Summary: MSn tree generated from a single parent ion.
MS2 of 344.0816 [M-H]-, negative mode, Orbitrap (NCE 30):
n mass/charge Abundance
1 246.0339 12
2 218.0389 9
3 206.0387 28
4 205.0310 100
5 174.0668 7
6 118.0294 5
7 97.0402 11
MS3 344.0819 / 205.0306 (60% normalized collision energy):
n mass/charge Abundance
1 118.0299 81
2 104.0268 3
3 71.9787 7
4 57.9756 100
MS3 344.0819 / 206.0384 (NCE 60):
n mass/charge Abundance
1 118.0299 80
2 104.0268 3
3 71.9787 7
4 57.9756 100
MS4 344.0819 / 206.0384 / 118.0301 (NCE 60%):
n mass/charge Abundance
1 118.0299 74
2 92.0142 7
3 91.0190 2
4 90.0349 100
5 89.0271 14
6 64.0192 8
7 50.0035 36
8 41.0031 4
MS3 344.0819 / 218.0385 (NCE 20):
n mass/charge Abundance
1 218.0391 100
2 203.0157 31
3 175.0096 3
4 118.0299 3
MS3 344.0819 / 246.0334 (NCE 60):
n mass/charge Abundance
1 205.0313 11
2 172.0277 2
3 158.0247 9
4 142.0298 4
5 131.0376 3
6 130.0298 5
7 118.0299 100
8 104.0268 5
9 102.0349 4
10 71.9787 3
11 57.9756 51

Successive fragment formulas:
C15H14N5O3S-, minus C6H6N2O2 gives C9H8N3OS-
C15H14N5O3S-, minus C5H6N2O2 gives C10H8N3OS-
C15H14N5O3S-, minus C4H6N2O gives C11H8N3O2S-
1. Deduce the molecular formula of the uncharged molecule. C15H15N5O3S
2. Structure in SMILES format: Cc1cc(NC(=O)CSc2nnc(-c3ccc(O)cc3)n2C)no1
